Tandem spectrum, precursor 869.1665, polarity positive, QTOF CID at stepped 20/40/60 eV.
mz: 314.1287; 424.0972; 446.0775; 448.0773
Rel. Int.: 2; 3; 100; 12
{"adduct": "[2M+Na]+", "formula": "C21H17N3O5S", "groups": "amide, aniline nitrogen, nitro, sulfonamide, benzene ring", "smiles": "O=C(c1ccc(NS(=O)(=O)c2cccc([N+](=O)[O-])c2)cc1)N1CCc2ccccc21"}
